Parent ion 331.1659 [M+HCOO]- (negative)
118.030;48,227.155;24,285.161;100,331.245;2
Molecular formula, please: C17H22N2O2
What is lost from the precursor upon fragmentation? CH2O2 (formic acid from the adduct) to 285.161
Any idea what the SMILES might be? N#Cc1cccc(OCC(=O)NC2CCCCCCC2)c1
Instrument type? Bruker timsTOF Pro 2
Energy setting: 20 eV
CCS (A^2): 183.4
